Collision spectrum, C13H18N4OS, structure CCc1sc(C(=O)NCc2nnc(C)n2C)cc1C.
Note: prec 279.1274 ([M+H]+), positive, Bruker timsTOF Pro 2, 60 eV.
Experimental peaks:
5–30 %: 66.0470 77.0389 79.0545 81.0701 84.0030 97.0107 [C5H5S+] 109.0109 [C6H5S+] 125.0425 [C7H9S+]
> 30 %: 91.0544 110.0187 [C6H6S+] 138.0140 153.0373 [C8H9OS+]
Collision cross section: 170.4
